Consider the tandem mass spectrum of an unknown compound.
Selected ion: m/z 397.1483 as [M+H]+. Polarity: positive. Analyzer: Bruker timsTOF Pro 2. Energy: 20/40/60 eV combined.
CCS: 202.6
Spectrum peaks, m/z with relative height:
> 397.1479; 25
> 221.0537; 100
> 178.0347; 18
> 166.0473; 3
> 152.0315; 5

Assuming [M+H]+, subtracting the adduct gives 397.1483 - 1.0073 = 396.1410 Da for the neutral.
Formula: C21H18F2N4O2, +3.1 ppm, RDBE 14 (one of 151 candidates at 10 ppm).
Product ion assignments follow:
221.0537 C11H7F2N2O+, loss of C10H12N2O
178.0347 C9H4F2N2+, loss of C12H15N2O2
Matched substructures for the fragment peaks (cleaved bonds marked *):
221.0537 *C(=O)c1cc(C)n(-c2ccc(F)cc2F)n1
178.0347 *c1cc(*)n(-c2ccc(F)cc2F)n1
The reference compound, C1Cc2ccc(NC(=O)c3cc(C)n(-c4ccc(F)cc4F)n3)cc2C(=O)N1C, has the formula C21H18F2N4O2.
